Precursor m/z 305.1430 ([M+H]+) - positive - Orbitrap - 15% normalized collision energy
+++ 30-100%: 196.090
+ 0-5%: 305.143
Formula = C15H20N4OS
Fragments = 196.090 C9H14N3S+
Rdbe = 8
Smiles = Cc1cc(OCC2CCN(c3nnc(C)s3)CC2)ccn1
